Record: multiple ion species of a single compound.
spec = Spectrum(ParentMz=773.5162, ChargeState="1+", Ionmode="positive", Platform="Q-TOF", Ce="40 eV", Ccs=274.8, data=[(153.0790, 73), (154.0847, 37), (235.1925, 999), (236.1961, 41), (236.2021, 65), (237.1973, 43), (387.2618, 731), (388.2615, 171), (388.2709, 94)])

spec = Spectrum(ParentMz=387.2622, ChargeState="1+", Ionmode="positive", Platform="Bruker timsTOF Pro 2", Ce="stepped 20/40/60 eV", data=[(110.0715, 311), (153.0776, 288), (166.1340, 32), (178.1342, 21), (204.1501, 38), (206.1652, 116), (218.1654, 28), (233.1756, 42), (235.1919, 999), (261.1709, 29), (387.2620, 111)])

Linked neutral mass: 386.2545 from 773.5162 as [2M+H]+; 386.2549 from 387.2622 as [M+H]+
1. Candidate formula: C19H30N8O
2. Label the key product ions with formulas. from the [2M+H]+ precursor, 387.2618 C19H31N8O+, 235.1925 C13H23N4+, 153.0790 C6H9N4O+
3. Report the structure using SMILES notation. CC(NC(=O)N1CCCC(c2n[nH]c(C3CCCCC3)n2)C1)c1nncn1C
